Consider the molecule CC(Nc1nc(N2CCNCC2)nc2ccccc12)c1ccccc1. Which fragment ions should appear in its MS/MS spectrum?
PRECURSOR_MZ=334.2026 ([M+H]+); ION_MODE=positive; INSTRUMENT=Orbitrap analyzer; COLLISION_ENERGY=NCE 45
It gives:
187.0982,100 "C10H11N4+"|105.0700,53 "C8H9+"|161.0825,31|230.1407,30 "C12H16N5+"|70.0652,11 "C4H8N+"|334.2034,6 "C20H24N5+"|213.1142,3 "C12H13N4+"|185.0827,3 "C10H9N4+"
